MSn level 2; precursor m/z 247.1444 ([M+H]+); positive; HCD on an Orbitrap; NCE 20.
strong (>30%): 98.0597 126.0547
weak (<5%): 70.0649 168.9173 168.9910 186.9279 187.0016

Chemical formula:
C14H18N2O2
Best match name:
Nefiracetam
What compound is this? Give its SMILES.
Cc1cccc(C)c1NC(=O)CN1CCCC1=O
